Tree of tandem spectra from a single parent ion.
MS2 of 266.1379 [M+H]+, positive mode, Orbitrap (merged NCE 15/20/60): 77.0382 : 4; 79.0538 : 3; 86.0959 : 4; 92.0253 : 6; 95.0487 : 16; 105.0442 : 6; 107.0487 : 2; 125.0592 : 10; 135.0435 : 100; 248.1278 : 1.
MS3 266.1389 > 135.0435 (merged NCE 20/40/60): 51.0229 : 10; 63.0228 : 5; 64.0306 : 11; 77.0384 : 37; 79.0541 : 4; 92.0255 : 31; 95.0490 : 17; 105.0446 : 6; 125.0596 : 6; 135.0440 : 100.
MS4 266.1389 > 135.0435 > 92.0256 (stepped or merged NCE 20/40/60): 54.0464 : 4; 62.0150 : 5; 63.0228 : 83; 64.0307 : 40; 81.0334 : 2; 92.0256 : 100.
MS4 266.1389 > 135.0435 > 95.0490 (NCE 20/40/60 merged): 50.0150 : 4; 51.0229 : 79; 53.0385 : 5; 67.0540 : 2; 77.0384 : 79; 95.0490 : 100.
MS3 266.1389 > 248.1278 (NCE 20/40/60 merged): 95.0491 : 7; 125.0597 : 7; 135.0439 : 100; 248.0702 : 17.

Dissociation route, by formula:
C14H20NO4+ -(C6H13NO2)-> C8H7O2+ -(C2H3O)-> C6H4O+
C14H20NO4+ -(C6H13NO2)-> C8H7O2+ -(C2O)-> C6H7O+
C14H20NO4+ -(H2O)-> C14H18NO3+
1. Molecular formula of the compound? C14H19NO4
2. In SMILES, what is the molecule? COc1ccc(C(=O)NC(CC(C)C)C(=O)O)cc1
